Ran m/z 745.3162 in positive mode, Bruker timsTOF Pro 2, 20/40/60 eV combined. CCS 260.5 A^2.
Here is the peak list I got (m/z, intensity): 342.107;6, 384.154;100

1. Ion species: [2M+Na]+
2. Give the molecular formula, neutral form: C18H23N3O5
3. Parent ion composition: C36H46N6NaO10+
4. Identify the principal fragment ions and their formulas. 384.154 C18H23N3NaO5+; 342.107 C15H17N3NaO5+
5. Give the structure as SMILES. CCn1c(=O)c2ccccc2n(CC(=O)NCCC(=O)OC(C)C)c1=O
